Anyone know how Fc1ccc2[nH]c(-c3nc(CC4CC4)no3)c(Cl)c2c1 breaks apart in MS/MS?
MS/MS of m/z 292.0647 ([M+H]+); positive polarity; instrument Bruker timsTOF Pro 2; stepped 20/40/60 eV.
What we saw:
>30% at m/z 97.0765 [C5H9N2+] 140.9907 168.0018 [C8H4ClFN+] 195.9965.
5-30% at m/z 80.0503 183.0126 229.1014 [C13H12FN3+] 241.0657 [C13H8FN3O+] 242.0732 [C13H9FN3O+] 256.0888 [C14H11FN3O+] 257.0953 [C14H12FN3O+] 292.0649 [C14H12ClFN3O+].
<5% at m/z 132.0249 [C8H3FN+] 147.0357 177.0464 228.0934 [C13H11FN3+].
